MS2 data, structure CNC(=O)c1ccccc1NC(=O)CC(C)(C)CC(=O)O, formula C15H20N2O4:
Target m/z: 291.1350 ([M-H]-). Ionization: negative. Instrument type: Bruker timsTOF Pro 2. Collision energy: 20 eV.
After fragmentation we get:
intense (>30%): 149.072 [C8H9N2O-],291.135 [C15H19N2O4-],273.124 [C15H17N2O3-]
moderate (5-30%): 173.072 [C10H9N2O-],229.134 [C14H17N2O-],141.056 [C7H9O3-],247.145 [C14H19N2O2-],97.065 [C6H9O-]
